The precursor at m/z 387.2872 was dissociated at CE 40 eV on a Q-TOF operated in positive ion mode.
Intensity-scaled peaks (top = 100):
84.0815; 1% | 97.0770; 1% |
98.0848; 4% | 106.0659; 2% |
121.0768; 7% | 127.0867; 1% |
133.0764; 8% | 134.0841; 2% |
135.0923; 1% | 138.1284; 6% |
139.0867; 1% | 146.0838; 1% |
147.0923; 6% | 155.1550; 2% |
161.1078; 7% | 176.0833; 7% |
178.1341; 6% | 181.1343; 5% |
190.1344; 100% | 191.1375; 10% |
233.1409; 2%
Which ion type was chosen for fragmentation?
[M+H]+
Predicted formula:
C21H34N6O
Translate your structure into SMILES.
CN1CCN(c2ccc(CNC(=O)NC3CCN(CC4CC4)CC3)cn2)CC1
